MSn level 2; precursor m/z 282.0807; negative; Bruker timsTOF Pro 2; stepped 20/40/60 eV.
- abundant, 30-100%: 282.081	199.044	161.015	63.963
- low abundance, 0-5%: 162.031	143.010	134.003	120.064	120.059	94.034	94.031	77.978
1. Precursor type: [M-H]-
2. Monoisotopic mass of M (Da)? 283.0878
3. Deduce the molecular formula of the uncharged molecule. C13H17NO4S
4. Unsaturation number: 6
5. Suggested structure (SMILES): COc1cccc(CS(=O)(=O)CC(=O)NC2CC2)c1
